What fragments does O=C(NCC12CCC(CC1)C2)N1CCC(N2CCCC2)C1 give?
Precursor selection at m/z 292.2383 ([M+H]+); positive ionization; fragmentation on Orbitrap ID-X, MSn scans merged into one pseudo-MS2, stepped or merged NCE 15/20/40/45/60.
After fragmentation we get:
67.054 / 57, 70.065 / 212, 96.081 / 55, 113.107 / 229, 124.112 / 62, 139.086 / 308, 167.118 / 52, 292.239 / 999
